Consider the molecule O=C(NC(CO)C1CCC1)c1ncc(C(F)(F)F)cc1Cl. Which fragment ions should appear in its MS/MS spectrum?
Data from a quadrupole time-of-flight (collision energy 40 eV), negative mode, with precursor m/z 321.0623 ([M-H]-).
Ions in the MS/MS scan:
strong (>30%): 112.0406 [C5H6NO2-] 84.0458 [C4H6NO-] 82.0295 [C4H4NO-]
medium (5-30%): 179.9829 [C6H2ClF3N-] 140.0702 112.0440 80.0496 [C5H6N-] 179.9879
weak (<5%): 140.0740
